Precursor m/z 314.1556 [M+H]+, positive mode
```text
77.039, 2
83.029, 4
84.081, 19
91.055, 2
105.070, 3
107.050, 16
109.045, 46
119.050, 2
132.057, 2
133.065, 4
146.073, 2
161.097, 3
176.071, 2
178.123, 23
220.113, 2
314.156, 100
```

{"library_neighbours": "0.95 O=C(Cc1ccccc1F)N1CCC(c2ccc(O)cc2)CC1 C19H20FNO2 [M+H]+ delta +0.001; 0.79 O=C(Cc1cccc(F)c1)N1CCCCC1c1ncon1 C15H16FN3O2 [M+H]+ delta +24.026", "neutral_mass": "313.1478", "candidate_formulas": "C12H20FN7S (-0.5 ppm), C10H23N3O8 (-0.6 ppm), C10H22F2N5O2P (+1.3 ppm), C19H20FNO2 (+1.6 ppm); 29 CHNOPSFCl formulas within 10 ppm", "formula": "C19H20FNO2", "precursor_ion": "C19H21FNO2+", "fragments": "161.097 C11H13O+; 133.065 C9H9O+; 109.045 C7H6F+; 107.050 C7H7O+; 84.081 C5H10N+", "smiles": "O=C(Cc1cccc(F)c1)N1CCC(c2ccc(O)cc2)CC1", "instrument": "Bruker timsTOF Pro 2", "collision_energy": "20/40/60 eV combined", "ccs": "179.8"}
